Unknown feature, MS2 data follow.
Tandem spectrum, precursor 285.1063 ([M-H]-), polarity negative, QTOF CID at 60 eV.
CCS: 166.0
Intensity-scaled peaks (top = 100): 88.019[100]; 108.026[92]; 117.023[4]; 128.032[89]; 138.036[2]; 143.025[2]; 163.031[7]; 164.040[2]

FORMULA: C13H16F2N2O3
SMILES: CC(C)(C)C(NC(=O)c1ccc(C(F)F)nc1)C(=O)O
NAME: 2-{[6-(difluoromethyl)pyridin-3-yl]formamido}-3,3-dimethylbutanoic acid
